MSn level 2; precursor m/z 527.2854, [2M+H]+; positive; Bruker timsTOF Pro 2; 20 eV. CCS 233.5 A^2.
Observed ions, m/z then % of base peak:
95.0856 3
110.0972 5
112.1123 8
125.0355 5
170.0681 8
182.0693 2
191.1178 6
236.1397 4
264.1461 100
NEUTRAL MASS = 263.1382
FORMULA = C12H17N5O2
FRAGMENTS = 264.1461 C12H18N5O2+; 170.0681 C5H8N5O2+; 112.1123 C7H14N+; 110.0972 C7H12N+; 95.0856 C7H11+
SMILES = NC(=O)Cn1cc(C(=O)NCC2(C3CC3)CC2)nn1
